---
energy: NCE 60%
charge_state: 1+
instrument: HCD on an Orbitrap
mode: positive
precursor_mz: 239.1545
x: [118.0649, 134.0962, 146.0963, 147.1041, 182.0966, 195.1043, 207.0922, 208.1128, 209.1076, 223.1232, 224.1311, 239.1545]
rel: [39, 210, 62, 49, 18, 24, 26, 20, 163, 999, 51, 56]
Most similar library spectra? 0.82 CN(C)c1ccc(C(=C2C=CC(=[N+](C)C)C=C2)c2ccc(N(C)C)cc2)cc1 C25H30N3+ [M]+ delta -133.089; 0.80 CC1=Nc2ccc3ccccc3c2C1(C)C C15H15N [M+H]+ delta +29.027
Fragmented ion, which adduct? [M]+
Top-ranked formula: C16H19N2+
Fragment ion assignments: 224.1311 C15H16N2+, 223.1232 C15H15N2+, 209.1076 C14H13N2+, 146.0963 C10H12N+, 134.0962 C9H12N+
Class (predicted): Benzene and substituted derivatives / Styrenes
Which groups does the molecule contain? aniline nitrogen; benzene ring; pyridine
Proposed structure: CN(C)c1ccc(C=Cc2cccc[n+]2C)cc1
What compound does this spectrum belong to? N,N-dimethyl-4-[2-(1-methylpyridin-1-ium-2-yl)ethenyl]aniline
